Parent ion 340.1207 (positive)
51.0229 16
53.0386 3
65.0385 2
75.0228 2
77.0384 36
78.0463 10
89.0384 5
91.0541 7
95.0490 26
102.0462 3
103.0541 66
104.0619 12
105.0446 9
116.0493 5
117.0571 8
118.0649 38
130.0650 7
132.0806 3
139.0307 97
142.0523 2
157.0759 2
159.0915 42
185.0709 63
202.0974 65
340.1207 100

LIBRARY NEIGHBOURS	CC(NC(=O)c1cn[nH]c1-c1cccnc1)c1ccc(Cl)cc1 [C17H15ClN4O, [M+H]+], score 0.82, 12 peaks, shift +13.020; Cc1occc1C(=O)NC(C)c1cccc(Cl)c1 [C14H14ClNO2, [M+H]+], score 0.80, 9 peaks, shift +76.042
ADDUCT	[M+H]+
FORMULA	C19H18ClN3O
PRECURSOR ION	C19H19ClN3O+
FRAGMENTS	202.0974 C11H12N3O+; 185.0709 C11H9N2O+; 159.0915 C10H11N2+; 139.0307 C8H8Cl+; 103.0541 C8H7+
SMILES	Cc1c(C(=O)NC(C)c2ccc(Cl)cc2)cnn1-c1ccccc1
INSTRUMENT	Orbitrap ID-X, MSn scans merged into one pseudo-MS2
COLLISION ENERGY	stepped or merged NCE 20/40/45/60
